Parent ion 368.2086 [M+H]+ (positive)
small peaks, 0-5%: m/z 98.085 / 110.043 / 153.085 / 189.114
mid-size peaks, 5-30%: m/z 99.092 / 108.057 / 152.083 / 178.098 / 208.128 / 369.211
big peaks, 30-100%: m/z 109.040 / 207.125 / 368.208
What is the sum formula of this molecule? C20H25N5O2. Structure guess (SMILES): Cc1cc(C(=O)N2CCN(CC(=O)N3CCCc4ccccc43)CC2)[nH]n1. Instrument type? Bruker timsTOF Pro 2. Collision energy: 20/40/60 eV combined. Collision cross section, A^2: 197.2.
